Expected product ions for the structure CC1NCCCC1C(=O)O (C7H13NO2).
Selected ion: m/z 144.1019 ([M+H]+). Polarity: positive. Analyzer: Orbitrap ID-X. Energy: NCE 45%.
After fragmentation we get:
≤ 5 %: 81.070 / 101.060. 5–30 %: 44.050 / 56.050 / 58.065 / 59.049 / 69.070 / 70.065 / 82.065 / 126.092. > 30 %: 55.054 / 98.097.
